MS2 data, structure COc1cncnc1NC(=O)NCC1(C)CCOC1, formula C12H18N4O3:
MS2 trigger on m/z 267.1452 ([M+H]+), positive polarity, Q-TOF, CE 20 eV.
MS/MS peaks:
Abundant: 116.1077 [C6H14NO+], 126.0667 [C5H8N3O+], 152.0461 [C6H6N3O2+]
Less abundant: 267.1469 [C12H19N4O3+]
